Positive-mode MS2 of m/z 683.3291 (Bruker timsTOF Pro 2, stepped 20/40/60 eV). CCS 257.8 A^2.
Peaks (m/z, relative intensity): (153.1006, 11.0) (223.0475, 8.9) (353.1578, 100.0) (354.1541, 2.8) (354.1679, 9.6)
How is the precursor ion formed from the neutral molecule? [2M+Na]+
Ion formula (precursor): C34H44N8NaO6+
Main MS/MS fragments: 353.1578 C17H22N4NaO3+; 153.1006 C6H14N2NaO+
Q: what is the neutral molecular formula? C17H22N4O3
Structure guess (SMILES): O=C(NCCN1CCOCC1)NCc1coc(-c2ccccc2)n1
